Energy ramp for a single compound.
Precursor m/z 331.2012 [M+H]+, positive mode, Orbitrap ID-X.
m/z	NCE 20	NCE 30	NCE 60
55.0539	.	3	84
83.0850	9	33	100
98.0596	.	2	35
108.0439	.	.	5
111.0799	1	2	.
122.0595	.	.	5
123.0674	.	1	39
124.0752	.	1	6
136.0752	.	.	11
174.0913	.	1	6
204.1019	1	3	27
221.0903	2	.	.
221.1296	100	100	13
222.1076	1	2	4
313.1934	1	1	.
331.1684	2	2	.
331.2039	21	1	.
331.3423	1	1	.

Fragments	204.1019 C12H14NO2+; 136.0752 C8H10NO+; 123.0674 C7H9NO+; 98.0596 C5H8NO+; 83.0850 C6H11+; 55.0539 C4H7+
Formula	C19H26N2O3
Smiles	c1cc(N2CC(CNC(=O)C3CCCCC3)CC2=O)ccc1OC
